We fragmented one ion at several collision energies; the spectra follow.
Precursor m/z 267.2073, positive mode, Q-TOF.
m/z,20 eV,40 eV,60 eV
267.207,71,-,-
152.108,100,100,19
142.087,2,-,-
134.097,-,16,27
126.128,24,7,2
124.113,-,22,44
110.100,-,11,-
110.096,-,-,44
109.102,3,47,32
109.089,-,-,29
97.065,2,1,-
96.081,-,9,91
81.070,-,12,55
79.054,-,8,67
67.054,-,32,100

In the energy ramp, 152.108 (C9H14NO+) starts as the base peak and 67.054 (C5H7+) ends as it.
Precursor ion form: [M+H]+. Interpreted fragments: 152.108 C9H14NO+, 134.097 C9H12N+, 126.128 C8H16N+, 124.113 C8H14N+, 110.096 C7H12N+, 109.102 C8H13+, 109.089 C7H11N+, 96.081 C6H10N+. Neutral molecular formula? C15H26N2O2. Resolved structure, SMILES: C1COC(CCNC(=O)N2CCCC3CCCC32)C1. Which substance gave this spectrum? N-[2-(oxolan-2-yl)ethyl]-octahydro-1H-cyclopenta[b]pyridine-1-carboxamide.
